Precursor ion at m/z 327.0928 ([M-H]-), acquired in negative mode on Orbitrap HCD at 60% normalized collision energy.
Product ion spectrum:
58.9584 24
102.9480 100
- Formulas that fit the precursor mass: C16H16N4O2S (+2.1 ppm), C14H21N2O3PS (-3.0 ppm), C15H18ClFN2O3 (+3.3 ppm); 32 CHNOPSFCl formulas within 5 ppm
- Which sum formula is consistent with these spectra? C16H16N4O2S
- What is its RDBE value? 11
